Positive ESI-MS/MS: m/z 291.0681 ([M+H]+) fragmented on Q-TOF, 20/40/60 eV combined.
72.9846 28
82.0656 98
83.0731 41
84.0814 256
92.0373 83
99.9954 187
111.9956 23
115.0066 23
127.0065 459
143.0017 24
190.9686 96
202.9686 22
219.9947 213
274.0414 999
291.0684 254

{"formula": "C10H15ClN4O2S", "groups": "primary amine; sulfonamide; pyridine; piperidine; aryl chloride", "smiles": "Nc1ncc(Cl)cc1S(=O)(=O)N1CCCC(N)C1", "name": "3-[(3-aminopiperidin-1-yl)sulfonyl]-5-chloropyridin-2-amine"}
